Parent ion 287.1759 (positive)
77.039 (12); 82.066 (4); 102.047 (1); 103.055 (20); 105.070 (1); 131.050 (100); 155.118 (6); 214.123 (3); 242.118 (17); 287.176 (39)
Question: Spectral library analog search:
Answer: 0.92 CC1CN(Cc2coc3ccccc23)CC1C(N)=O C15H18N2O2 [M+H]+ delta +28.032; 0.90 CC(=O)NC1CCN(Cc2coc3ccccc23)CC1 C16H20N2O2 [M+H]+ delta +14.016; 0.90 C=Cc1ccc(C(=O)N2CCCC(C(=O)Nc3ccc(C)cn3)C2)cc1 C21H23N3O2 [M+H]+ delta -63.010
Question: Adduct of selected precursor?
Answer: [M+H]+
Question: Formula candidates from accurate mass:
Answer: C17H22N2O2 (+1.7 ppm), C15H27O3P (-4.0 ppm), C16H27ClO2 (-4.7 ppm), C11H24F2N2O4 (-6.3 ppm); 15 CHNOPSFCl formulas within 10 ppm
Question: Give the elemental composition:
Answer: C17H22N2O2
Question: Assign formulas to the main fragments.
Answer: 242.118 C15H16NO2+, 131.050 C9H7O+, 103.055 C8H7+
Question: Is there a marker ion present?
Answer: 77.039 = phenyl
Question: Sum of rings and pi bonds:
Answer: 8
Question: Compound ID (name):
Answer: 1-[(1-benzofuran-3-yl)methyl]-N,N-dimethylpiperidine-4-carboxamide
Question: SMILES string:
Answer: CN(C)C(=O)C1CCN(Cc2coc3ccccc23)CC1
Question: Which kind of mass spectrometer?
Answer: Bruker timsTOF Pro 2
Question: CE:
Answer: stepped 20/40/60 eV
Question: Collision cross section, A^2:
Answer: 167.8
